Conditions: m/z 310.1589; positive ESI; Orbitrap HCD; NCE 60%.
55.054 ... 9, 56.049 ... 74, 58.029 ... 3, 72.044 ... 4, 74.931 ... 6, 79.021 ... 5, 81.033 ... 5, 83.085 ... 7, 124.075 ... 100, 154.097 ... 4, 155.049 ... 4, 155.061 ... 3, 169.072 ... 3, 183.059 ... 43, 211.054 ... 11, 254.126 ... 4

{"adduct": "[M+H]+", "candidate_formulas": "C23H19N (-0.4 ppm), C15H23N3O2S (+1.7 ppm), C10H18F3N7O (-2.8 ppm), C12H21F6NO (-3.6 ppm), C10H24ClN7S (+4.5 ppm); 14 CHNOPSFCl formulas within 5 ppm", "formula": "C15H23N3O2S", "groups": "amide; thioether; pyrimidine", "smiles": "CCc1c(C)[nH]c(SCC(=O)NC2CCCCC2)nc1=O"}
